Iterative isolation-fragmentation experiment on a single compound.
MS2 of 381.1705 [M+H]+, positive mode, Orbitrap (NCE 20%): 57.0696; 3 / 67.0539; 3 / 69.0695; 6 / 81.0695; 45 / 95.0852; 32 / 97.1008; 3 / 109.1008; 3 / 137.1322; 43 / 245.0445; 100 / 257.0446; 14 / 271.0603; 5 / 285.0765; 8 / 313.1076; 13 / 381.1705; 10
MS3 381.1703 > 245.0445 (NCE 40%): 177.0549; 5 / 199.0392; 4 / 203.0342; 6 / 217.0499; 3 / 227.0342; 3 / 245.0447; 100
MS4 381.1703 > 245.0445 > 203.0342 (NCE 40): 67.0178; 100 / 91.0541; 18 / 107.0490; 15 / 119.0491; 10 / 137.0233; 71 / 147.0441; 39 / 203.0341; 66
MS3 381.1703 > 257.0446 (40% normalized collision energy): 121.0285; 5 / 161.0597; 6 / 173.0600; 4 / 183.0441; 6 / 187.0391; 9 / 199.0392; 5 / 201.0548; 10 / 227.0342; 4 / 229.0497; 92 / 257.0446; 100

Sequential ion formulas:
C23H25O5+ -(C10H16)-> C13H9O5+ -(C2H2O)-> C11H7O4+
C23H25O5+ -(C9H16)-> C14H9O5+
Based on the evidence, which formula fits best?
C23H24O5
What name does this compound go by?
7-[(2E)-3,7-dimethylocta-2,6-dienoxy]-1,3-dihydroxyxanthen-9-one
Inferred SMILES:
CC(C)=CCCC(C)=CCOc1ccc2oc3cc(O)cc(O)c3c(=O)c2c1
From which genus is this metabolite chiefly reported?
Cratoxylum
